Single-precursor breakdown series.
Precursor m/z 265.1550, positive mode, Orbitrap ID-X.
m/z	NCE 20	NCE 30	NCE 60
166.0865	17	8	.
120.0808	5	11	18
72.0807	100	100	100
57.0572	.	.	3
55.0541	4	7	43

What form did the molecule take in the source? [M+H]+
Q: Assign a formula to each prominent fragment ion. 166.0865 C9H12NO2+, 120.0808 C8H10N+, 72.0807 C4H10N+, 55.0541 C4H7+
Top-ranked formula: C14H20N2O3
Proposed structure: CC(C)C(N)C(=O)NC(Cc1ccccc1)C(=O)O
Identify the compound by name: H-val-phe-oh
